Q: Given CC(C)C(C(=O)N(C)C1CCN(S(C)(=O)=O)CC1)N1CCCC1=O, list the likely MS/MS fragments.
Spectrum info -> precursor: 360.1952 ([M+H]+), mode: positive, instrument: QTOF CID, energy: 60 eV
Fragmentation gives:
dominant (30-100%) at m/z 86.060 140.107.
intermediate (5-30%) at m/z 69.034 72.082 98.061.
minor (0-5%) at m/z 84.082 112.113.
Collision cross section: 187.1
